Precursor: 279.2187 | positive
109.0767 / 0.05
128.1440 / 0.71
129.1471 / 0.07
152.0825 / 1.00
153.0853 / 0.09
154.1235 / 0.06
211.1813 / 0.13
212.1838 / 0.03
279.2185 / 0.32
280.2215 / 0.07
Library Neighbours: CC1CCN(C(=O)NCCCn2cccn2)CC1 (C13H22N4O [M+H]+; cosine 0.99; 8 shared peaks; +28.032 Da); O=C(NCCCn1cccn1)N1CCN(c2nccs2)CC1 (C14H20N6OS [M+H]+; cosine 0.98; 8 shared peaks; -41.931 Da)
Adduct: [M+H]+
Neutral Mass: 278.2107
Formula: C15H26N4O
Fragments: 211.1813 C12H23N2O+; 152.0825 C7H10N3O+; 128.1440 C8H18N+
Smiles: CC1(C)CCCN(C(=O)NCCCn2cccn2)CC1
Instrument: Bruker timsTOF Pro 2
Collision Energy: 20 eV
Ccs: 169.8
